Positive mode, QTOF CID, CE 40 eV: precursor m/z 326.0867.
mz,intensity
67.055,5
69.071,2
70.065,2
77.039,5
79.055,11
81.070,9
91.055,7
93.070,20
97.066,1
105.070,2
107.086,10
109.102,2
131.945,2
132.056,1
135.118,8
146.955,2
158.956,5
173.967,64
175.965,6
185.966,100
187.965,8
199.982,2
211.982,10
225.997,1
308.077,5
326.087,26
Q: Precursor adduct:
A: [M+H]+
Q: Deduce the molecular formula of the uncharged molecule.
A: C14H20BrN3O
Q: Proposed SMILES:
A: OC1CCCCC1C1CCCN1c1ncncc1Br
